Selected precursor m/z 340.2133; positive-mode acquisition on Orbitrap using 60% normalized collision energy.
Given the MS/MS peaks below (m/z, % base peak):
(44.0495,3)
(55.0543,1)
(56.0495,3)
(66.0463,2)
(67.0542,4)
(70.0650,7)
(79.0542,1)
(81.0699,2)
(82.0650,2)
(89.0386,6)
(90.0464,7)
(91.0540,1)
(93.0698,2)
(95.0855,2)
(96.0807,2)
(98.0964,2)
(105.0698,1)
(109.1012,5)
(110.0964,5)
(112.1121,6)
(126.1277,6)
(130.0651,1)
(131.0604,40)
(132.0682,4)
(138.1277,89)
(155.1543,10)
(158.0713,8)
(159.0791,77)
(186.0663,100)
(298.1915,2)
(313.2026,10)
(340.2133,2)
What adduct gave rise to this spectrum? [M+H]+. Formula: C19H25N5O. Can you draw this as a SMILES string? O=C(Cc1ccc(-n2cnnc2)cc1)N1CCC2(CCNCC2)CC1.
